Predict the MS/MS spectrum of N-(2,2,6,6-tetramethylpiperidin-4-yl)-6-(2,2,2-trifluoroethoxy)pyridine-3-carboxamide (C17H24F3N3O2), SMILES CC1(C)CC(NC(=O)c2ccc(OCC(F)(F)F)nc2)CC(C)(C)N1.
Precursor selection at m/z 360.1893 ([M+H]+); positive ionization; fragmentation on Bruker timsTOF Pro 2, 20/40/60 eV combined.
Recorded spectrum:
Mass      intensity annotation
=============================
81.0705   7         C6H9+
93.0214   5         C5H3NO+
123.1173  17        C9H15+
136.0375  3
176.0324  8         C7H5F3NO+
204.0277  99        C8H5F3NO2+
221.0539  2         C8H8F3N2O2+
287.1011  30        C13H14F3N2O2+
343.1643  10        C17H22F3N2O2+
360.1902  100       C17H25F3N3O2+
Ion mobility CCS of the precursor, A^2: 186.4
